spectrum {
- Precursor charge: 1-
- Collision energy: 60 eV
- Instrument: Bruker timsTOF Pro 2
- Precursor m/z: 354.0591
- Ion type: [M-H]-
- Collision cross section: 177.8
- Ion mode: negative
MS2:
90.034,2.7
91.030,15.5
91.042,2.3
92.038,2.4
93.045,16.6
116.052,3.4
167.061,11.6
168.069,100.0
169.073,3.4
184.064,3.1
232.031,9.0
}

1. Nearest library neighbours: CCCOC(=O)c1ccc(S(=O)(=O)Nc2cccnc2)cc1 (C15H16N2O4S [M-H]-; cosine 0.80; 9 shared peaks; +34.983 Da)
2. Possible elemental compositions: C12H11F2N7O2S (+0.2 ppm), C14H17N3O4S2 (+0.9 ppm), C20H12F3NS (+6.0 ppm), C9H13Cl2F2N9 (+7.0 ppm), C13H16ClF2NO6 (+8.3 ppm); 117 CHNOPSFCl formulas within 10 ppm
3. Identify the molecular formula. C14H17N3O4S2
4. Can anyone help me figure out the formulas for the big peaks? 232.031 C11H8N2O2S-, 93.045 C5H5N2-, 91.030 C5H3N2-
5. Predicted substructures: sulfonamide, benzene ring, pyridine
6. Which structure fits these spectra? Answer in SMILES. CCN(C)S(=O)(=O)c1ccc(S(=O)(=O)Nc2ccccn2)cc1
